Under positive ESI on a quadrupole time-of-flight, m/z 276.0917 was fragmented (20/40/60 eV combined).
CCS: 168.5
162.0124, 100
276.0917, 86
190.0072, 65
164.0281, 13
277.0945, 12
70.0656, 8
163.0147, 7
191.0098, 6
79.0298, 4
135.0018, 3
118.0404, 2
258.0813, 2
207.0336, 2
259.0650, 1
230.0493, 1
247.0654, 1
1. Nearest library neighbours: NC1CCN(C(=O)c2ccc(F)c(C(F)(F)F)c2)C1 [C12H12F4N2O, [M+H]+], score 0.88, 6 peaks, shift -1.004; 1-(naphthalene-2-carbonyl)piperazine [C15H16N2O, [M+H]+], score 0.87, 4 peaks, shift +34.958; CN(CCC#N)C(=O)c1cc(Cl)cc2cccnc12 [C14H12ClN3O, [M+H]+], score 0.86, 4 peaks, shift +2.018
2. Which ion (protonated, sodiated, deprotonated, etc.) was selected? [M+H]+
3. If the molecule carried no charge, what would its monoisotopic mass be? 275.0841
4. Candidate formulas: C7H16F2N3O4P (-0.8 ppm), C12H13N5OS (+1.2 ppm), C9H19F2NO2S2 (+6.9 ppm); 31 CHNOPSFCl formulas within 10 ppm
5. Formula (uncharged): C12H13N5OS
6. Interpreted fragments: 190.0072 C8H4N3OS+, 164.0281 C7H6N3S+, 162.0124 C7H4N3S+
7. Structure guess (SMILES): O=C(NC1CCNC1)c1cnc(-c2ncccn2)s1
